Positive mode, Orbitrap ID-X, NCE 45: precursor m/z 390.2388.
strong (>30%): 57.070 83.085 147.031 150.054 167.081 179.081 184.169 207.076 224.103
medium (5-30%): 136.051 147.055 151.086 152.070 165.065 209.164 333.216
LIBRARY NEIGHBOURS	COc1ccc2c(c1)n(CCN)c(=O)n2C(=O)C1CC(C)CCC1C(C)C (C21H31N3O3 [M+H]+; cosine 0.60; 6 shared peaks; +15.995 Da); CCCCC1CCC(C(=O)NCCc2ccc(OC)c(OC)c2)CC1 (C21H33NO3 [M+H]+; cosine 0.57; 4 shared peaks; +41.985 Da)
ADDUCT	[M+H]+
NEUTRAL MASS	389.2315
CANDIDATE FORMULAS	C12H33FN7O4P (-0.1 ppm), C21H31N3O4 (+0.2 ppm), C16H34F3N3O2S (-2.2 ppm), C16H31F4N3O3 (+3.5 ppm), C19H36FN3S2 (-5.0 ppm); 25 CHNOPSFCl formulas within 5 ppm
FORMULA	C21H31N3O4
FRAGMENTS	207.076 C10H11N2O3+; 150.054 C8H8NO2+; 83.085 C6H11+
DIAGNOSTIC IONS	57.070 = butyl cation
SMILES	COc1cc(C=NNC(=O)C2CCC(C(C)(C)C)CC2)ccc1OCC(N)=O
